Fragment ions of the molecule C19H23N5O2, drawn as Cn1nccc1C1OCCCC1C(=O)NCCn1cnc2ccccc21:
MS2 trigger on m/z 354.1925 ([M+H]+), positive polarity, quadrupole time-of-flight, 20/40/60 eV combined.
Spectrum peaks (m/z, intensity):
354.1932 ... 1000 <C19H24N5O2+>, 236.1399 ... 903 <C12H18N3O2+>,
95.0607 ... 251 <C5H7N2+>, 192.1139 ... 209 <C10H14N3O+>,
218.1292 ... 205 <C12H16N3O+>, 119.0606 ... 195 <C7H7N2+>,
98.0603 ... 171 <C5H8NO+>, 154.0867 ... 170 <C8H12NO2+>,
174.1027 ... 132 <C10H12N3+>, 147.0918 ... 106 <C9H11N2+>,
126.0916 ... 101 <C7H12NO+>, 126.0558 ... 76 <C6H8NO2+>,
165.1023 ... 73 <C9H13N2O+>, 148.0889 ... 47 <C8H10N3+>,
188.0817 ... 39 <C10H10N3O+>, 85.0522 ... 32,
146.0721 ... 30 <C8H8N3+>, 132.0690 ... 30 <C8H8N2+>,
133.0759 ... 28 <C8H9N2+>, 121.0759 ... 27 <C7H9N2+>
